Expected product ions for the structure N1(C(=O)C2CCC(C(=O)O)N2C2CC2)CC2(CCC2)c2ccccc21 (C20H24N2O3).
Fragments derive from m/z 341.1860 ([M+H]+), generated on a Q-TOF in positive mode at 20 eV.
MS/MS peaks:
154.087 100 C8H12NO2+
341.186 56 C20H25N2O3+
295.181 24 C19H23N2O+
200.144 14 C14H18N+
255.150 14 C16H19N2O+
297.197 10 C19H25N2O+
110.097 8 C7H12N+
156.103 7 C8H14NO2+
